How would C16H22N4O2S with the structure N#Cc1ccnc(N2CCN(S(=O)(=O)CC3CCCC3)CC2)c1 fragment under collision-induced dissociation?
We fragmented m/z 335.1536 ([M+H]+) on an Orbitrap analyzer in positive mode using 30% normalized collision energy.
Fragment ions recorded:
55.054[99] [C4H7+]
68.049[17] [C4H6N+]
69.057[26] [C4H7N+]
83.085[100] [C6H11+]
120.056[14] [C6H6N3+]
145.063[2] [C8H7N3+]
146.071[27] [C8H8N3+]
187.098[4] [C10H11N4+]
189.113[58] [C10H13N4+]
217.054[5] [C10H9N4S+]
232.088[2]
335.153[27] [C16H23N4O2S+]
